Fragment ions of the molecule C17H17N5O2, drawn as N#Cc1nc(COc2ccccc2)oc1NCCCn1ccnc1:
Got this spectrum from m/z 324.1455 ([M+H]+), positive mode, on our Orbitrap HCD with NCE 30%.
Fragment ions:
230.1036:100[C11H12N5O+] 162.0660:44[C8H8N3O+] 231.1115:37[C13H15N2O2+] 96.0680:24[C5H8N2+] 324.1452:9[C17H18N5O2+] 110.0837:8[C6H10N2+] 69.0446:8[C3H5N2+] 163.0738:7[C8H9N3O+] 188.0930:7[C9H10N5+] 82.0524:5[C4H6N2+] 109.0758:5[C6H9N2+]
